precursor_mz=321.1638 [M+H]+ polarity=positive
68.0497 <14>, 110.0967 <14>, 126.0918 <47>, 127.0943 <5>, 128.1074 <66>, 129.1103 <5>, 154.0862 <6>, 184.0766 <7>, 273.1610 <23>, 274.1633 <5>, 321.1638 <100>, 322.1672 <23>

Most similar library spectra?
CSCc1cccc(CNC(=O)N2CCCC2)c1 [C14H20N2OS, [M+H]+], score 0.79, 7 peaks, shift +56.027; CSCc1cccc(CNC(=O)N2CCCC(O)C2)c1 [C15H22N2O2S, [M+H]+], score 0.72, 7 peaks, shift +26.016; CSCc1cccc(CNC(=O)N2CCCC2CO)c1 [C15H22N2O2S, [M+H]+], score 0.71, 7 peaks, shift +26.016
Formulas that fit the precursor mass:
C17H21F5 (+0.6 ppm), C17H24N2O2S (+2.1 ppm), C13H24N2O7 (-5.7 ppm), C12H24F4N2OS (+6.2 ppm); 36 CHNOPSFCl formulas within 10 ppm
Candidate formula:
C17H24N2O2S
Top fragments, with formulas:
273.1610 C16H21N2O2+; 128.1074 C7H14NO+; 126.0918 C7H12NO+; 110.0967 C7H12N+; 68.0497 C4H6N+
Neutral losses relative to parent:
CH4S (methanethiol) to 273.1610
Compound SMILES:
CSCc1cccc(CNC(=O)N2C3CCC2CC(O)C3)c1
Instrument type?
Bruker timsTOF Pro 2
Energy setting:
20 eV
Collision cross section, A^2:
177.9
